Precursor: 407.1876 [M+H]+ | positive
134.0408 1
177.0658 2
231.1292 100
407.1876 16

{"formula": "C23H23FN4O2", "fragments": "231.1292 C14H16FN2+", "smiles": "COc1ccc2c(=O)n(CC3CCN(Cc4ccc(C#N)cc4F)CC3)cnc2c1", "name": "3-fluoro-4-({4-[(7-methoxy-4-oxo-3,4-dihydroquinazolin-3-yl)methyl]piperidin-1-yl}methyl)benzonitrile", "instrument": "Orbitrap ID-X", "collision_energy": "NCE 30%"}
